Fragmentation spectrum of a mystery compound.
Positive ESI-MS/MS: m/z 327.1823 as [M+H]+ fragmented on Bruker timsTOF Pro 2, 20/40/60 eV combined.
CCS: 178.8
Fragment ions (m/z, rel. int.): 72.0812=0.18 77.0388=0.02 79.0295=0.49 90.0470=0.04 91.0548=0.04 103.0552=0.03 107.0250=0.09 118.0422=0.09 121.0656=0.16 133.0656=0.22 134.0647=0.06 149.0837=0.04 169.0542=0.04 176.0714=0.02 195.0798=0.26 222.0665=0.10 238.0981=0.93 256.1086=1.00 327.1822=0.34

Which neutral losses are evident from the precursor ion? C4H9N (pyrrolidine) to 256.1086. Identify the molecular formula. C18H22N4O2. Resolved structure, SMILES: COc1cccc(C(CNC(=O)c2cnccn2)N2CCCC2)c1.
